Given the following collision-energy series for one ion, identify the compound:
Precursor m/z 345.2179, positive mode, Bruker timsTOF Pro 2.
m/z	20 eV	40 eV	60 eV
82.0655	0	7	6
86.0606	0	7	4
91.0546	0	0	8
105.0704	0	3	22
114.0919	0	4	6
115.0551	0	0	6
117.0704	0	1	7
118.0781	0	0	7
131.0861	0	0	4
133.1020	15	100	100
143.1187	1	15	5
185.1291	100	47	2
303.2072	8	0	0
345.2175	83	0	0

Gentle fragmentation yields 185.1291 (C9H17N2O2+) as the main ion, while stronger fragmentation makes 133.1020 (C10H13+) the main ion.
Question: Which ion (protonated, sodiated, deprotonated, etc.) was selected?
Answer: [M+H]+
Question: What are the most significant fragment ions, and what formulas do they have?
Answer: 185.1291 C9H17N2O2+, 143.1187 C7H15N2O+, 133.1020 C10H13+, 105.0704 C8H9+
Question: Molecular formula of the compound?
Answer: C20H28N2O3
Question: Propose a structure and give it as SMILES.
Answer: CC(=O)N1CCOC2CCN(C(=O)Cc3c(C)cc(C)cc3C)CC21
Question: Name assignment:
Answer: 1-{4-acetyl-octahydro-2H-pyrido[4,3-b][1,4]oxazin-6-yl}-2-(2,4,6-trimethylphenyl)ethan-1-one
